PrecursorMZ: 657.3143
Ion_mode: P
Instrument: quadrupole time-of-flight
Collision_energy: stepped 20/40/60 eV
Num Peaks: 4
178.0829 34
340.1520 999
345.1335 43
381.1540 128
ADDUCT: [2M+Na]+
NEUTRAL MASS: 317.1627
FORMULA: C18H23NO4
NAME: 3-(2-methylphenyl)-3-({6-oxaspiro[2.5]octan-1-yl}formamido)propanoic acid
SMILES: Cc1ccccc1C(CC(=O)O)NC(=O)C1CC12CCOCC2
